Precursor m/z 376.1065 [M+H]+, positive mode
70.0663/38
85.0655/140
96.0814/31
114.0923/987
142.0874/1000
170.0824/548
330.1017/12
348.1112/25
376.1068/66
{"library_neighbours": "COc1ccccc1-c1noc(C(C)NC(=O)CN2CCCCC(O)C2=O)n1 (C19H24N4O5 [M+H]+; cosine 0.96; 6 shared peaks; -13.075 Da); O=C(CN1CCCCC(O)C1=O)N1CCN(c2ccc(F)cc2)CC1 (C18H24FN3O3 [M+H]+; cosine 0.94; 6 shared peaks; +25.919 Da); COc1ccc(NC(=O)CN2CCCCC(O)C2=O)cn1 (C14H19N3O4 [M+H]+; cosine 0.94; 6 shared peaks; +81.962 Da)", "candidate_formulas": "C11H24Cl2N5O3P (-0.4 ppm), C18H18ClN3O4 (+1.7 ppm), C15H22Cl2F3NO2 (+3.3 ppm), C14H22N3O5PS (-6.8 ppm); 125 CHNOPSFCl formulas within 10 ppm", "formula": "C18H18ClN3O4", "smiles": "Cc1cc(Cl)cc2cc(-c3noc(CN4CCCCC(O)C4=O)n3)oc12", "instrument": "Bruker timsTOF Pro 2", "collision_energy": "20/40/60 eV combined", "ccs": "196.8"}
